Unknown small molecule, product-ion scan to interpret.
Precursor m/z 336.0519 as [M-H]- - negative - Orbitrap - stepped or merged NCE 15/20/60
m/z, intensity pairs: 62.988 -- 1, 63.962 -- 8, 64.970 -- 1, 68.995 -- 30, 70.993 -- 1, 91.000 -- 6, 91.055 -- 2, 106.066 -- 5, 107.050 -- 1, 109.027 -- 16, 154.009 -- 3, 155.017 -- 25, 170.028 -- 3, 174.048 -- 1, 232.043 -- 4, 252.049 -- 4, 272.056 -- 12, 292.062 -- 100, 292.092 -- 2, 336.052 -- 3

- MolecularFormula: C13H14F3NO4S
- Annotated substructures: carboxylic acid, sulfonamide, benzene ring, pyrrolidine, trifluoromethyl
- Proposed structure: Cc1cccc(S(=O)(=O)N2CCC(C(=O)O)(C(F)(F)F)C2)c1
